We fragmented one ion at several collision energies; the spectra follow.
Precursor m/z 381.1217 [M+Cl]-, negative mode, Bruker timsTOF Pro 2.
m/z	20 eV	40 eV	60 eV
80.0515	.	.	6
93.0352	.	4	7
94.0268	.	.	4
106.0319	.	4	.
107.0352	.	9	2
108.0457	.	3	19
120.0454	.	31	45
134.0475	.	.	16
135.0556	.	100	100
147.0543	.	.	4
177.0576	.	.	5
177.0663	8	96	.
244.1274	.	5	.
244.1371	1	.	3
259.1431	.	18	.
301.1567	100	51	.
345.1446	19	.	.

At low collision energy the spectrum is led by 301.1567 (C17H21N2O3-); at high energy, 135.0556 (C7H7N2O-) takes over.
{"fragments": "345.1446 C18H21N2O5-; 301.1567 C17H21N2O3-; 259.1431 C15H19N2O2-; 177.0663 C9H9N2O2-; 135.0556 C7H7N2O-; 120.0454 C7H6NO-; 108.0457 C6H6NO-", "formula": "C18H22N2O5", "smiles": "CN1C(=O)COc2ccc(NC(=O)C3(C(=O)O)C(C)(C)C3(C)C)cc21"}
